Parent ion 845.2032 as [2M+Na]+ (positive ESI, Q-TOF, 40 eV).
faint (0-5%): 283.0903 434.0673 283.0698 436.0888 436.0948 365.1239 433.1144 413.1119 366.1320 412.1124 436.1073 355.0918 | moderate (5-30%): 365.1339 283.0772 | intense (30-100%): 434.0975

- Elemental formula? C18H19F2N3O4S
